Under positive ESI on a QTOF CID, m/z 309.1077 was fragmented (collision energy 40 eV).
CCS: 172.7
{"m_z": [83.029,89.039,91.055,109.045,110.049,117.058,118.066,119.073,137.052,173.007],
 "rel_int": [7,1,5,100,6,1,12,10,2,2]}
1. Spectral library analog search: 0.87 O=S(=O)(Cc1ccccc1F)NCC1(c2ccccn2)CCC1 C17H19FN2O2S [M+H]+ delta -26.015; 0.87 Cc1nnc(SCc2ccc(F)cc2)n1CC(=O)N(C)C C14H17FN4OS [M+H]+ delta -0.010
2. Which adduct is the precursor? [M+H]+
3. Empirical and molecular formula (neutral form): C15H17FN2O2S
4. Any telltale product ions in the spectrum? 109.045 = fluorobenzyl; 91.055 = benzyl/tropylium
5. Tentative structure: Cc1c(F)cccc1S(=O)(=O)NCC(N)c1ccccc1
